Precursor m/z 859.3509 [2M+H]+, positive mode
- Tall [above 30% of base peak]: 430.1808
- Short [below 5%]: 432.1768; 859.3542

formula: C22H27N3O4S
instrument: Bruker timsTOF Pro 2
collision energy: 20 eV
ccs: 285.7
